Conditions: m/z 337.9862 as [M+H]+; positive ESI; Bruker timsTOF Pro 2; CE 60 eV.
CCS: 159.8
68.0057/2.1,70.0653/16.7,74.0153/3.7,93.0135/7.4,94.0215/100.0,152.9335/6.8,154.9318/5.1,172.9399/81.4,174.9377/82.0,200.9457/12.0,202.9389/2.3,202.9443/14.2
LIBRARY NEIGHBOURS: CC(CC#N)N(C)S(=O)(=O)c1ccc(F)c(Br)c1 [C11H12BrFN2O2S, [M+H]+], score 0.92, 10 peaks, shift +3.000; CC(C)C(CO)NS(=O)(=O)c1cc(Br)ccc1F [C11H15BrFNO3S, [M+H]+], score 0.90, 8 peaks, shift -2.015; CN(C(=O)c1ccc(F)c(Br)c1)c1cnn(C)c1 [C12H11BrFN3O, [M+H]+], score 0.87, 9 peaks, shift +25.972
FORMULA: C11H13BrFNO3S
FRAGMENTS: 172.9399 C6H3BrF+; 152.9335 C6H2Br+; 94.0215 C6H3F+; 93.0135 C6H2F+; 74.0153 C6H2+; 70.0653 C4H8N+
SMILES: O=S(=O)(c1ccc(F)c(Br)c1)N1CCCC1CO
